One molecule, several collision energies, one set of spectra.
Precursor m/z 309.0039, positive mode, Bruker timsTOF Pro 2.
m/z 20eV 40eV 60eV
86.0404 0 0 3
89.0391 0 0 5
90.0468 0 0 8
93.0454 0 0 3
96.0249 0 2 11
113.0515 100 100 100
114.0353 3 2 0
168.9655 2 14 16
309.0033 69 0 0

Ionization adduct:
[M+H]+
Main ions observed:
113.0515 C5H6FN2+; 96.0249 C5H3FN+
Which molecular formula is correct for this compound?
C13H10BrFN2O
Q: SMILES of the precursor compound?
O=C(Cc1cccc(Br)c1)Nc1ccncc1F
